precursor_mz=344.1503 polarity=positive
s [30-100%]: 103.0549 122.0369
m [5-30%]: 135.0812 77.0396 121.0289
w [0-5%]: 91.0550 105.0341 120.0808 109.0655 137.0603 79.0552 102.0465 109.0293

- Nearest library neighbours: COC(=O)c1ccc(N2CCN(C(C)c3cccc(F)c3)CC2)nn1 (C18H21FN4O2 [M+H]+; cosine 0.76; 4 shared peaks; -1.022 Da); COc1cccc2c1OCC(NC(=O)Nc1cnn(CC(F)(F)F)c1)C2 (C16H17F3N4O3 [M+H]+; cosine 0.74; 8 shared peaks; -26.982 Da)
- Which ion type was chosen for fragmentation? [M+H]+
- Calculate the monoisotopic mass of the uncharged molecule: 343.1420
- Composition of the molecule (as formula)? C19H21NO5
- Which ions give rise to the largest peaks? 135.0812 C9H11O+, 122.0369 C7H6O2+, 121.0289 C7H5O2+, 103.0549 C8H7+, 77.0396 C6H5+
- Can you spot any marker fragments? 77.0396 = phenyl
- SMILES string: COC(=O)C(C)(NC(=O)COc1ccccc1OC)c1ccccc1
- MS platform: Bruker timsTOF Pro 2
- Which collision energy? 60 eV
- CCS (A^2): 175.2
